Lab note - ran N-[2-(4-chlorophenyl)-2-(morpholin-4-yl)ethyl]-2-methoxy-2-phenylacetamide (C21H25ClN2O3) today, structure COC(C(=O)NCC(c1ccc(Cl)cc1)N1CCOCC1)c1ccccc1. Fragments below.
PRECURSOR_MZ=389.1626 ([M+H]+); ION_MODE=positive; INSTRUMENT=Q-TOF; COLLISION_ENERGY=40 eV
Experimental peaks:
# over 30%
227.063 192.094
# 5 to 30%
242.074 [C15H13ClN+] 191.086 149.016 [C9H6Cl+] 125.016 [C7H6Cl+] 121.065 [C8H9O+] 115.055
# up to 5%
225.047 215.063 212.039 210.069 [C11H13ClNO+] 207.105 180.094 179.087 103.055 [C8H7+] 91.055 [C7H7+] 88.077 [C4H10NO+]
CCS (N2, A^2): 191.6
